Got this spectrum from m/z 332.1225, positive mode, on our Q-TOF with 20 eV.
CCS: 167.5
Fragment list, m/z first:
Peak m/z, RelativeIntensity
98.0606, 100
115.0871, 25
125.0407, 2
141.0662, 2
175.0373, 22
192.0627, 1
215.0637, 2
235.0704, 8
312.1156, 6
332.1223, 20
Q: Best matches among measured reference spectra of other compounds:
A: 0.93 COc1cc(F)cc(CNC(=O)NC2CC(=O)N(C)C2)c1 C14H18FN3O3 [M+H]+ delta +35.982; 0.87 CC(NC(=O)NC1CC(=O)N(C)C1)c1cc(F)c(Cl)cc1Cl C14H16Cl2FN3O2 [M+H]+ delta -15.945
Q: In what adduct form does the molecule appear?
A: [M+H]+
Q: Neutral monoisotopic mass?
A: 331.1144
Q: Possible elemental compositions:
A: C14H16F3N3O3 (+2.6 ppm), C10H23FN3O4PS (+6.4 ppm), C14H22NO6P (-9.8 ppm); 59 CHNOPSFCl formulas within 10 ppm
Q: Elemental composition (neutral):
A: C14H16F3N3O3
Q: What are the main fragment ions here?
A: 312.1156 C14H16F2N3O3+; 235.0704 C9H10F3N2O2+; 175.0373 C8H6F3O+; 115.0871 C5H11N2O+; 98.0606 C5H8NO+
Q: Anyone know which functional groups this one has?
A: lactam; urea; benzene ring; aryl fluoride
Q: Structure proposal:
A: CN1CC(NC(=O)NCc2ccc(OC(F)F)c(F)c2)CC1=O
